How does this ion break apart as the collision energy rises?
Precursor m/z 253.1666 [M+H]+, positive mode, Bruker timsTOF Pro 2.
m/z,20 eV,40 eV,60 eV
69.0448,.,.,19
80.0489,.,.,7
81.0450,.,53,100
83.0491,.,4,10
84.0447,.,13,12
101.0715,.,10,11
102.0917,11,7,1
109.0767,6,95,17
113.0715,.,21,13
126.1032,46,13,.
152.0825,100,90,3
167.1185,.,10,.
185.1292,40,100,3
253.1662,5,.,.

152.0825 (C7H10N3O+) dominates at low energy and 81.0450 (C4H5N2+) at high energy.
{"fragments": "185.1292 C9H17N2O2+, 167.1185 C9H15N2O+, 152.0825 C7H10N3O+, 126.1032 C6H12N3+, 113.0715 C5H9N2O+, 109.0767 C6H9N2+, 102.0917 C5H12NO+, 101.0715 C4H9N2O+", "formula": "C12H20N4O2", "smiles": "CC(Cn1cccn1)NC(=O)NCC1CCOC1"}
